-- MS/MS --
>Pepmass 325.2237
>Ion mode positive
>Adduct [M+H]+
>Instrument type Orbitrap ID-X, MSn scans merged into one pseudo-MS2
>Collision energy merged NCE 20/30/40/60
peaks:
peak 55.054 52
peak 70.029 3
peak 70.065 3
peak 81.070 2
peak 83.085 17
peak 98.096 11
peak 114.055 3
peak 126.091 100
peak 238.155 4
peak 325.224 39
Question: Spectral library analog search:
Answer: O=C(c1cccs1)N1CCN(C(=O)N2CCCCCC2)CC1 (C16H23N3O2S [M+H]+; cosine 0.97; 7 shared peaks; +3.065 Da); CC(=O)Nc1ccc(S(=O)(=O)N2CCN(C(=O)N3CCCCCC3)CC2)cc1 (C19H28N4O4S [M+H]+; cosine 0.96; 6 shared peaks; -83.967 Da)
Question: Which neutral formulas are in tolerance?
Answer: C16H28N4O3 (+0.9 ppm), C10H29N8O2P (+4.1 ppm), C14H33N2O4P (-4.2 ppm), C15H33ClN2O3 (-4.8 ppm); 9 CHNOPSFCl formulas within 5 ppm
Question: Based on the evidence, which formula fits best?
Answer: C16H28N4O3
Question: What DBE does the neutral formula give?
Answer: 5
Question: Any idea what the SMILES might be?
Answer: C1COCCN1C(=O)N1CCN(C(=O)N2CCCCCC2)CC1
